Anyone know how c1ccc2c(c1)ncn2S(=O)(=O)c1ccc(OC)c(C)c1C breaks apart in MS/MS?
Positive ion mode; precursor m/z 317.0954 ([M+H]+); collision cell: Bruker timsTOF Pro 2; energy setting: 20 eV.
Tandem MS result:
'91.055','3'
'105.070','12'
'107.086','15'
'117.070','4'
'135.081','45'
'151.076','16'
'163.087','4'
'199.043','100'
'201.040','6'
'317.095','8'
Collision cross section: 169.1
